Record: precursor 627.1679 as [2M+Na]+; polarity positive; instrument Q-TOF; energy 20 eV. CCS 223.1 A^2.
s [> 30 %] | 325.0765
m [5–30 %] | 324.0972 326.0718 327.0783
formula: C13H13F3N2O3
